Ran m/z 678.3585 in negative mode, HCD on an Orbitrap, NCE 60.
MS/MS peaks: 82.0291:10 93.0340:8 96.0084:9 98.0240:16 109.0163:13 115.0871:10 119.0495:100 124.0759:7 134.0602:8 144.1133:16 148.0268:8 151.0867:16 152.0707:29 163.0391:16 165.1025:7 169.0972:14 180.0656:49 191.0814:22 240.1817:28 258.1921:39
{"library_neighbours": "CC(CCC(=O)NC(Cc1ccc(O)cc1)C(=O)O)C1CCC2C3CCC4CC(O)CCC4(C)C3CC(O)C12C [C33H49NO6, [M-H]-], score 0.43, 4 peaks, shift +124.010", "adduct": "[M-H]-", "formula": "C30H49N9O9", "groups": "carboxylic acid; amide; phenol; primary amine; guanidine; benzene ring", "name": "Thymopentin", "smiles": "CC(C)C(NC(=O)C(CC(=O)O)NC(=O)C(CCCCN)NC(=O)C(N)CCCN=C(N)N)C(=O)NC(Cc1ccc(O)cc1)C(=O)O"}
